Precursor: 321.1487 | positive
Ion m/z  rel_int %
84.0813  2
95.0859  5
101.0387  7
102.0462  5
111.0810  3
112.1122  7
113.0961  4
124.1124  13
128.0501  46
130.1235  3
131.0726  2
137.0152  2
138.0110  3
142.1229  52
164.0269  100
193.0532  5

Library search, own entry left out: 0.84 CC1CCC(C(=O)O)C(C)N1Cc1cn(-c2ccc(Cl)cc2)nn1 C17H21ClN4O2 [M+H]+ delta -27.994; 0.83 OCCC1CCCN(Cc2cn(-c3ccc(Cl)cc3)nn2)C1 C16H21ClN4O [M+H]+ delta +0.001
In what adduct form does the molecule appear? [M+H]+
Which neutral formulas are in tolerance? C16H21ClN4O (+3.2 ppm), C16H20F4O2 (+4.6 ppm), C9H15F3N10 (-5.9 ppm), C10H22F2N2O7 (+6.0 ppm), C15H22F2O5 (-6.6 ppm); 44 CHNOPSFCl formulas within 10 ppm
Candidate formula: C16H21ClN4O
Exercise: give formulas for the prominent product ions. 142.1229 C8H16NO+, 124.1124 C8H14N+, 112.1122 C7H14N+
Best-matching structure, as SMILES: CCC1(CO)CCCN1Cc1cn(-c2ccc(Cl)cc2)nn1
Record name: (1-{[1-(4-chlorophenyl)-1H-1,2,3-triazol-4-yl]methyl}-2-ethylpyrrolidin-2-yl)methanol
Which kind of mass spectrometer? Bruker timsTOF Pro 2
Energy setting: 40 eV
Collision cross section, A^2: 180.8
